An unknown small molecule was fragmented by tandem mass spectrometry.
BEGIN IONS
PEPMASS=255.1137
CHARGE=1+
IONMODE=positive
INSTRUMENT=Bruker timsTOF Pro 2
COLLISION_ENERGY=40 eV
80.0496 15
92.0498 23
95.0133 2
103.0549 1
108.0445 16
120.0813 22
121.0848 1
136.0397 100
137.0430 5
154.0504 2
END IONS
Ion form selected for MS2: [M+H]+
Determine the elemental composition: C15H14N2O2
What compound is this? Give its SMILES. Cc1cc(=O)c(C(=O)N2CCc3ccccc32)c[nH]1
